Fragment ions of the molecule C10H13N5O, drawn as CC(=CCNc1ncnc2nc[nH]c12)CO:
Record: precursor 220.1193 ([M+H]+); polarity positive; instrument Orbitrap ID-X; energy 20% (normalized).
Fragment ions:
43.0177 6
136.0614 100
148.0614 16
185.0819 6
202.1085 32
220.1192 95
